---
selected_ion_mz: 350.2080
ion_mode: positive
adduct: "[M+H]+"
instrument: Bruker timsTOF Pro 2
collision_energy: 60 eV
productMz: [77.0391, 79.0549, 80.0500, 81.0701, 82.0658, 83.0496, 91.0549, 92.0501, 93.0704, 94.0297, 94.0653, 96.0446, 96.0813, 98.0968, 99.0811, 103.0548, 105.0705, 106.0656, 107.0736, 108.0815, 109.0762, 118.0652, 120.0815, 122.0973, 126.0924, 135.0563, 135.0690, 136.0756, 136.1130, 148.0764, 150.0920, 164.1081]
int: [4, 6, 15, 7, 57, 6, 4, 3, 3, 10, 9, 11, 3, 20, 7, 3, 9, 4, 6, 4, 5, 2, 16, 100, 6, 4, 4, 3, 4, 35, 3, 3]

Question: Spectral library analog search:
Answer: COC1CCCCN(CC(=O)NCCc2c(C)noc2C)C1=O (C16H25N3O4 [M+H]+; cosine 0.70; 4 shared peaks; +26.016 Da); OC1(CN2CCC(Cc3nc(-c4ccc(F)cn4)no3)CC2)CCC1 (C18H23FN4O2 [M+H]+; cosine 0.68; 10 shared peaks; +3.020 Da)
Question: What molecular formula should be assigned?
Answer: C18H27N3O4
Question: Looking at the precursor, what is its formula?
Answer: C18H28N3O4+
Question: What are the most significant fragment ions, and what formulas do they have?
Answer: 148.0764 C9H10NO+; 122.0973 C8H12N+; 120.0815 C8H10N+; 98.0968 C6H12N+; 96.0446 C5H6NO+; 94.0297 C5H4NO+; 82.0658 C5H8N+; 80.0500 C5H6N+
Question: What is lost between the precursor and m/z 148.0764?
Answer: C9H18N2O3
Question: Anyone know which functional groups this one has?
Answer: amide; alcohol; methoxy; piperidine
Question: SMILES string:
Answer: C=CC(O)C(=O)N1CCC(Cc2nc(C3(OC)CCCC3)no2)CC1
Question: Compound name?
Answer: 2-hydroxy-1-(4-{[3-(1-methoxycyclopentyl)-1,2,4-oxadiazol-5-yl]methyl}piperidin-1-yl)but-3-en-1-one
